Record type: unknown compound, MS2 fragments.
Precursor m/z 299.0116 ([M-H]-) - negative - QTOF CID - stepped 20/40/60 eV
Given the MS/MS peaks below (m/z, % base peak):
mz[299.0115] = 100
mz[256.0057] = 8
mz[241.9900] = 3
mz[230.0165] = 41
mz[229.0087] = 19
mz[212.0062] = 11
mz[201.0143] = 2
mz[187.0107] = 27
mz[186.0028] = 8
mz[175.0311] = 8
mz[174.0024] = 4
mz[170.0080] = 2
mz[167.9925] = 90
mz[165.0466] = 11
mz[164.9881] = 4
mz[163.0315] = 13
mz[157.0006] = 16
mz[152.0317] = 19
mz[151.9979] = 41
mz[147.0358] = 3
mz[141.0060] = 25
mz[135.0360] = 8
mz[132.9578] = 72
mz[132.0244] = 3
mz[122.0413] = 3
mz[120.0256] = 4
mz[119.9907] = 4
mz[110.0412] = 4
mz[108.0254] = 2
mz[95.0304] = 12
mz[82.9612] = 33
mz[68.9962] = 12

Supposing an [M-H]- ion, M works out to 299.0116 + 1.0073 = 300.0189 Da.
Elemental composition C9H8F4N2O3S (-1.0 ppm, RDBE 5), picked from 70 formulas within 10 ppm.
Breaking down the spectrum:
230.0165 C8H7FN2O3S-, loss of CF3
229.0087 C8H6FN2O3S-, loss of CHF3
212.0062 C8H5FN2O2S-, loss of CH2F3O
167.9925 C7H3FNOS-, loss of C2H4F3NO2
165.0466 C8H6FN2O-, loss of CHF3O2S
157.0006 C6H4FNOS-, loss of C3H3F3NO2
132.9578 CF3O2S-, loss of C8H7FN2O
95.0304 C6H4F-, loss of C3H3F3N2O3S
68.9962 CF3-, loss of C8H7FN2O3S
Bond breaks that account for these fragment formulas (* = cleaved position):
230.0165 *S(=O)(=O)c1cc(F)ccc1NCC(N)=O
229.0087 *S(=O)(=O)c1cc(F)ccc1NCC(N)=O
165.0466 *c1cc(F)ccc1NCC(N)=O
132.9578 *S(=O)(=O)C(F)(F)F
The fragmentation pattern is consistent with NC(=O)CNc1ccc(F)cc1S(=O)(=O)C(F)(F)F, formula C9H8F4N2O3S.
